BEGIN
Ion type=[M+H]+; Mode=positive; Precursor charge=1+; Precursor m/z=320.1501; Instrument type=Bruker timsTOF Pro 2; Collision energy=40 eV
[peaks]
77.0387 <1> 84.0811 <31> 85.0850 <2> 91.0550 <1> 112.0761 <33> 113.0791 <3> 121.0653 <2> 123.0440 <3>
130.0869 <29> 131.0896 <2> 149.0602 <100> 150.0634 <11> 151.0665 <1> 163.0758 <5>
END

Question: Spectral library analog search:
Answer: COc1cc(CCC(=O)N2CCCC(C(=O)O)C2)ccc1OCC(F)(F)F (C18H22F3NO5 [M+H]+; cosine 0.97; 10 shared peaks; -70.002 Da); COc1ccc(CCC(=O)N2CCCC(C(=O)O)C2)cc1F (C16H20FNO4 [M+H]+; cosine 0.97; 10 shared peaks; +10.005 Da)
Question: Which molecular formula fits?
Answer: C17H21NO5
Question: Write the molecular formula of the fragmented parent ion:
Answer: C17H22NO5+
Question: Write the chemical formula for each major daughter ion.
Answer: 163.0758 C10H11O2+, 149.0602 C9H9O2+, 130.0869 C6H12NO2+, 112.0761 C6H10NO+, 84.0811 C5H10N+
Question: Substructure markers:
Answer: 84.0811 = tetrahydropyridinium (piperidine type)
Question: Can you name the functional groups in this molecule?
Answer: carboxylic acid, amide, benzene ring, piperidine
Question: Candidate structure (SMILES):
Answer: O=C(O)C1CCCN(C(=O)CCc2ccc3c(c2)OCCO3)C1
